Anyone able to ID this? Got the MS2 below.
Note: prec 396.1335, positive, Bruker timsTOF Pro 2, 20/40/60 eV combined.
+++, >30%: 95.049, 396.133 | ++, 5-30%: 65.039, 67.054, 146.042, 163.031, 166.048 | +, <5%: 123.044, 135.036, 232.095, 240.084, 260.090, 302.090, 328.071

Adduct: [M+H]+
Neutral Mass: 395.1257
Fragments: 166.048 C6H7F3NO+, 163.031 C8H4FN2O+, 95.049 C6H7O+, 67.054 C5H7+, 65.039 C5H5+
Formula: C19H17F4N3O2
Rdbe: 11
Groups: amide, benzene ring, pyrrolidine, trifluoromethyl, aryl fluoride, alkyne
Name: 1-{3-[3-(4-fluorophenyl)-1,2,4-oxadiazol-5-yl]-3-(trifluoromethyl)pyrrolidin-1-yl}-4-methylpent-2-yn-1-one
Smiles: C(C)(C)C#CC(=O)N1CCC(c2nc(-c3ccc(F)cc3)no2)(C(F)(F)F)C1
